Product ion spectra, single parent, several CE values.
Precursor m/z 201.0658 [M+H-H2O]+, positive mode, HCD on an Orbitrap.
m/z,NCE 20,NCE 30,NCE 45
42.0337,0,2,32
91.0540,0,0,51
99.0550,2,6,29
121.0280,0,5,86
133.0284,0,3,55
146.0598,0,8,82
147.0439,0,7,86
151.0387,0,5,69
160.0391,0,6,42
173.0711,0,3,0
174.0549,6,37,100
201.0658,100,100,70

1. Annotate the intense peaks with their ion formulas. 121.0280 C7H5O2+, 99.0550 C4H7N2O+
2. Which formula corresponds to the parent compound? C11H10N2O3
3. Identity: 2-[(1-methyl-1H-pyrazol-4-yl)oxy]benzoic acid
4. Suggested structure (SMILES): Cn1cc(Oc2ccccc2C(=O)O)cn1
